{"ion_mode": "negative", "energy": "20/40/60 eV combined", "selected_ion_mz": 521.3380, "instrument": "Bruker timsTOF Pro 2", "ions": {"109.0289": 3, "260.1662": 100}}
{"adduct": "[2M-H]-", "neutral_mass": "261.1729", "formula": "C16H23NO2", "precursor_ion": "C32H45N2O4-", "fragments": "260.1662 C16H22NO2-", "smiles": "Oc1ccc2c(c1)C(NCC1CCCC1O)CCC2"}
